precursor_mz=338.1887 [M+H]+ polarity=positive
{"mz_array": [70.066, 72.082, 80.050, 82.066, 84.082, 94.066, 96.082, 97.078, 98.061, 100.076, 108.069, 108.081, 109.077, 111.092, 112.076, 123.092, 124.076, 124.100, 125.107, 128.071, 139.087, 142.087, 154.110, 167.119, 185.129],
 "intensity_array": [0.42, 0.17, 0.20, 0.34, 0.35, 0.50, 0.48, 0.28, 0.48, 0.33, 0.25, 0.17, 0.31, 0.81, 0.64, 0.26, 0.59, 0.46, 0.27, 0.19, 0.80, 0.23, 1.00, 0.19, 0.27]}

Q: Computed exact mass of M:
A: 337.1802
Q: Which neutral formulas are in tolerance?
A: C18H28NO3P (+2.2 ppm), C17H24FN3O3 (+3.7 ppm), C16H32ClNO2S (-8.3 ppm); 31 CHNOPSFCl formulas within 10 ppm
Q: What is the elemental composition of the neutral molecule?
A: C17H24FN3O3
Q: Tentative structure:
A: O=C(CCN1CCN2CCOCC2(CO)C1)Nc1cccc(F)c1
Q: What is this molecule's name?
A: 3-[9a-(hydroxymethyl)-octahydropyrazino[2,1-c][1,4]oxazin-8-yl]-N-(3-fluorophenyl)propanamide
Q: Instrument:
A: Bruker timsTOF Pro 2
Q: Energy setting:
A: 60 eV
Q: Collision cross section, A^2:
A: 182.6
